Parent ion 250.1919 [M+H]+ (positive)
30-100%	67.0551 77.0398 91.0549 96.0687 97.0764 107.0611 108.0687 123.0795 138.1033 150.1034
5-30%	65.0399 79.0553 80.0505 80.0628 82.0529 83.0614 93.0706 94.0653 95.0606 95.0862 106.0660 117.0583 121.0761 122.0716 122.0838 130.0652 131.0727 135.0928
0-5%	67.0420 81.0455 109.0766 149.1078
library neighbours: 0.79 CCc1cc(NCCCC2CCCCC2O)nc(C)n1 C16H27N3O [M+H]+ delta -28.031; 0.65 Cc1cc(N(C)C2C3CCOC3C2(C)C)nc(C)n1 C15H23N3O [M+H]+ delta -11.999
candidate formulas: C14H23N3O (+2.1 ppm), C11H24FN3O2 (-2.5 ppm), C7H20FN9 (+8.2 ppm); 5 CHNOPSFCl formulas within 10 ppm
formula: C14H23N3O
fragments: 150.1034 C8H12N3+; 138.1033 C7H12N3+; 108.0687 C6H8N2+; 107.0611 C6H7N2+; 95.0862 C7H11+; 91.0549 C7H7+; 80.0505 C5H6N+; 67.0551 C5H7+
smiles: CCc1cc(NCC2(O)CCCCC2)nc(C)n1
instrument: Bruker timsTOF Pro 2
collision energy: 60 eV
ccs: 165.7
